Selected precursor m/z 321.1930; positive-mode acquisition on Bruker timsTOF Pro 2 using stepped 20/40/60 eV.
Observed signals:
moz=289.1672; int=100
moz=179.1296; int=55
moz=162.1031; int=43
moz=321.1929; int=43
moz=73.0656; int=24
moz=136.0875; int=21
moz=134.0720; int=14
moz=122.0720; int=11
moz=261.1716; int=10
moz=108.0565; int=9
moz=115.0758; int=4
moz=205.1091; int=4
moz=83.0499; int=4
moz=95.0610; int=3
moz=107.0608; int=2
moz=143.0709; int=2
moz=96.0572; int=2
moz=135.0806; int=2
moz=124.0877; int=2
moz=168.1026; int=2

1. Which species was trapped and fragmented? [M+H]+
2. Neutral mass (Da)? 320.1848
3. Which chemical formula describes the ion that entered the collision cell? C16H25N4O3+
4. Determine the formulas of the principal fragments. 289.1672 C15H21N4O2+; 179.1296 C9H15N4+; 162.1031 C9H12N3+
5. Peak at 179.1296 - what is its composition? C9H15N4+
6. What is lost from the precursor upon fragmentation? CH4O (methanol) to 289.1672
7. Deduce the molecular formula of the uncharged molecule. C16H24N4O3
8. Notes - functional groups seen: ester; amide; methoxy
9. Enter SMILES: C1CCN(c2cccnn2)CCN1C(=O)C(C)(C)CC(=O)OC
10. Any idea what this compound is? methyl 3,3-dimethyl-4-oxo-4-[4-(pyridazin-3-yl)-1,4-diazepan-1-yl]butanoate
